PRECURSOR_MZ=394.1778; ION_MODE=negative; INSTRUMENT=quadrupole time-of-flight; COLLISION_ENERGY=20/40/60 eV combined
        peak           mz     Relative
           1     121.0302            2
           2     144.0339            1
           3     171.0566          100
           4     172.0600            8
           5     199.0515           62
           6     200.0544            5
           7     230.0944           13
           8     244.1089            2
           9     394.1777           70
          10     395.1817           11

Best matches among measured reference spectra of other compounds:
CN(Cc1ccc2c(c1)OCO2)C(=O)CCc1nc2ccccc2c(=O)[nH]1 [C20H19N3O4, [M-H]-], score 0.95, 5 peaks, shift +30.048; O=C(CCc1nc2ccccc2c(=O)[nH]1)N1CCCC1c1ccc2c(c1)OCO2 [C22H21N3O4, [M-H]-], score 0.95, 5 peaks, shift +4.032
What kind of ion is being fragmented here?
[M-H]-
Possible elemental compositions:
C22H25N3O4 (+1.4 ppm), C20H30NO5P (-2.7 ppm), C13H30N7O3PS (-4.5 ppm), C17H28ClF6N (+9.2 ppm); 82 CHNOPSFCl formulas within 10 ppm
Give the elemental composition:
C22H25N3O4
Give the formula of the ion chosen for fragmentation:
C22H24N3O4-
Write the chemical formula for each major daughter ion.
230.0944 C12H12N3O2-, 199.0515 C11H7N2O2-, 171.0566 C10H7N2O-
Seeing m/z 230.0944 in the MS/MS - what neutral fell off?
C10H12O2
From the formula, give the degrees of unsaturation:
12
Structural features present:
amide, methoxy, benzene ring, pyrimidine
Resolved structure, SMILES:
COc1ccc(CCN(C)C(=O)CCc2nc3ccccc3c(=O)[nH]2)cc1OC
Record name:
N-[2-(3,4-dimethoxyphenyl)ethyl]-N-methyl-3-(4-oxo-3,4-dihydroquinazolin-2-yl)propanamide
